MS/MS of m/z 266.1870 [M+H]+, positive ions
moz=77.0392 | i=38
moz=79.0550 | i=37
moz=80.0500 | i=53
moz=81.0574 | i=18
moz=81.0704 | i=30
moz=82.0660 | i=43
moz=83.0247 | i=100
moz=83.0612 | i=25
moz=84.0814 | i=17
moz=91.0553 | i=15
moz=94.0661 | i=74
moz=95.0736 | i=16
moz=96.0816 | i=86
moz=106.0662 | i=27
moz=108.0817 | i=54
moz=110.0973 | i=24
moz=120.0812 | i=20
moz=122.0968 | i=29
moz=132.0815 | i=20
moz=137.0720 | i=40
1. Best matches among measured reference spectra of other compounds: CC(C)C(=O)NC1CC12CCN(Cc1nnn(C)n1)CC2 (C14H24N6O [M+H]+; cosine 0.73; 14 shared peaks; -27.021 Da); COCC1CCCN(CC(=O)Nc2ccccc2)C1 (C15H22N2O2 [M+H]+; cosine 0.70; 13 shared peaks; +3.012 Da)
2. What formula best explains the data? C14H23N3O2
3. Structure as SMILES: Cc1noc(C2CCN(CC3CCCCO3)CC2)n1
4. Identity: 4-(3-methyl-1,2,4-oxadiazol-5-yl)-1-[(oxan-2-yl)methyl]piperidine
5. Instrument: Bruker timsTOF Pro 2
6. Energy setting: 60 eV
7. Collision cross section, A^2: 164.2
